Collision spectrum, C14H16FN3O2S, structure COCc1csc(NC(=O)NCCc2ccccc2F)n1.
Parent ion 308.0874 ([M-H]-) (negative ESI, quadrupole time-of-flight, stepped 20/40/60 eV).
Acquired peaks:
83.9904 (5, C3H2NS-), 95.0242 (6), 111.0017 (48, C4H3N2S-), 113.0168 (6, C4H5N2S-), 143.0276 (100, C5H7N2OS-), 308.0859 (10, C14H15FN3O2S-)
